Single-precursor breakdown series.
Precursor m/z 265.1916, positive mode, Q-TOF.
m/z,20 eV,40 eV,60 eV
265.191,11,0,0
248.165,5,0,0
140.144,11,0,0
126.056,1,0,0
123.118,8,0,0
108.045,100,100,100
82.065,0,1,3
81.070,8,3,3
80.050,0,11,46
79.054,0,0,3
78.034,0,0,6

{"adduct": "[M+H]+", "fragments": "140.144 C9H18N+, 108.045 C6H6NO+, 80.050 C5H6N+", "formula": "C15H24N2O2", "name": "N-(1-cyclohexyl-3-hydroxypropan-2-yl)-1-methyl-1H-pyrrole-2-carboxamide", "smiles": "C1CCCCC1CC(CO)NC(=O)c1cccn1C"}
